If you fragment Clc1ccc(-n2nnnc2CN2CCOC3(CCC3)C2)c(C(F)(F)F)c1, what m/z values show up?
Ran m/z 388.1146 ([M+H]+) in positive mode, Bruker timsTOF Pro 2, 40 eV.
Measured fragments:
Peak m/z = 110.0968; 112.0754; 140.1074
norm. int. = 5; 7; 100
